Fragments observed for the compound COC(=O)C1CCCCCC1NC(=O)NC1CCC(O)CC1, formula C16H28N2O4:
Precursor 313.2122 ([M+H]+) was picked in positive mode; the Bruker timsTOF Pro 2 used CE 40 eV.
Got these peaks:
81.0700:69 95.0858:999 97.1013:125 112.1123:74 123.0807:161 140.1072:685 155.1071:78 172.1336:133
Ion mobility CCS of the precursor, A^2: 177.6
